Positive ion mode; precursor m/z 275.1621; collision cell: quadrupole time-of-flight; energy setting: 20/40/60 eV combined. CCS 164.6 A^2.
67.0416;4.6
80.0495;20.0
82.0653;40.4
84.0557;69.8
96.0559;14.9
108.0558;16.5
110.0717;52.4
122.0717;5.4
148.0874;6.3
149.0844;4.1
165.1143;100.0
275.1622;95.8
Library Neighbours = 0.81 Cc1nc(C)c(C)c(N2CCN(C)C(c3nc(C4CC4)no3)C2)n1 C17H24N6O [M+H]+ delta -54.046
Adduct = [M+H]+
Neutral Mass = 274.1542
Formula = C13H18N6O
Fragments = 165.1143 C8H13N4+, 110.0717 C5H8N3+, 84.0557 C3H6N3+
Rdbe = 8
Smiles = n1cc[nH]c1N1CCN(Cc2noc(C3CC3)n2)CC1
